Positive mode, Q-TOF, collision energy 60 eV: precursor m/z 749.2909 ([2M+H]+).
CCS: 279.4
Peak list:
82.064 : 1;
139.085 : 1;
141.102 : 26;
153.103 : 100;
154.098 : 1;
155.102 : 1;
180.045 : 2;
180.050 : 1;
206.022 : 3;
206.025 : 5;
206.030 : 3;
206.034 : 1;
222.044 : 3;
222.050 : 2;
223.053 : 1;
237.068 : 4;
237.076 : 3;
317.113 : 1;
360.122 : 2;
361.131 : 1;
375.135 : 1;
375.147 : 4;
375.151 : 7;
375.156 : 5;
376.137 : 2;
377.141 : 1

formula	C18H22N4O3S
smiles	C(=O)(NCc1c(CC)nn(C)c1OC)c1sc(-c2ccc(C)o2)nc1C
